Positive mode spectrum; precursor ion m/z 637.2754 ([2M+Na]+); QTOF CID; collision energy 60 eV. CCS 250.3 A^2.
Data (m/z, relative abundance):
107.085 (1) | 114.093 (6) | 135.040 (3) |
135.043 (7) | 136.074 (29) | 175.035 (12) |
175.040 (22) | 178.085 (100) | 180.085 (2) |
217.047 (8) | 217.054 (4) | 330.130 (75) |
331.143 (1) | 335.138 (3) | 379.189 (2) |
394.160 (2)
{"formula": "C16H21NO5", "rdbe": "7", "smiles": "COc1ccc(C(=O)N(CCC(=O)O)C2CCOCC2)cc1"}
